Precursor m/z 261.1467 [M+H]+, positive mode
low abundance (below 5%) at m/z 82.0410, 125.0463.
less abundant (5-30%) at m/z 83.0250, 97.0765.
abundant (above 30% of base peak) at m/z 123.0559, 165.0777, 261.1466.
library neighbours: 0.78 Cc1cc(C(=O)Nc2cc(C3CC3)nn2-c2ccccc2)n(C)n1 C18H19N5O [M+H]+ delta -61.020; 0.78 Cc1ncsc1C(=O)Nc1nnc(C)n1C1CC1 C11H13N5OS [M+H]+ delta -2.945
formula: C12H16N6O
name: N-(5-cyclopropyl-4-methyl-4H-1,2,4-triazol-3-yl)-1,3-dimethyl-1H-pyrazole-5-carboxamide
smiles: c1(NC(=O)c2cc(C)nn2C)nnc(C2CC2)n1C
instrument: Bruker timsTOF Pro 2
collision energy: 20/40/60 eV combined
ccs: 163.1
